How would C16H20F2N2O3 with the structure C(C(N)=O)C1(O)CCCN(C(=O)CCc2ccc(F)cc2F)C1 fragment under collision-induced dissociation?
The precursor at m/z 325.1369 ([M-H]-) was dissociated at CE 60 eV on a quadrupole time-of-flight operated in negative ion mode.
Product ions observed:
above 30% of base peak: m/z 93.0141	113.0218	161.0412	175.0583
5-30%: m/z 84.0437	95.0282	95.0311	96.0442	96.0461	108.0466	113.0264	133.0460	133.0483	136.0551	162.0365	164.0509	175.0543	178.0640	183.0616
below 5%: m/z 141.0340
